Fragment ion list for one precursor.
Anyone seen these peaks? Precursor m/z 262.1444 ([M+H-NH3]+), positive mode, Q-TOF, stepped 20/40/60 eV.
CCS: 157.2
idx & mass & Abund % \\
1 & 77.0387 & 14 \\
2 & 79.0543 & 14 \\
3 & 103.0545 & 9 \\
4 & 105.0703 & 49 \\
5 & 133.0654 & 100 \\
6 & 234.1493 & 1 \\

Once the [M+H-NH3]+ adduct is accounted for, M = 262.1444 + 16.0193 = 278.1637 Da.
Taking C15H22N2O3 from the 13 candidates at 10 ppm (+2.3 ppm error, RDBE 6).
Consistent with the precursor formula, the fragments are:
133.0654 C9H9O+, loss of C6H11NO2
105.0703 C8H9+, loss of C7H11NO3
103.0545 C8H7+, loss of C7H13NO3
77.0387 C6H5+, loss of C9H15NO3; phenyl
Interpreted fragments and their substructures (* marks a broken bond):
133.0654 *C(=O)c1cccc(C)c1C
105.0703 *c1cccc(C)c1C
103.0545 *c1cccc(C)c1C
Identified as COCCN(C(=O)c1cccc(C)c1C)C(C)C(N)=O (molecular formula C15H22N2O3).
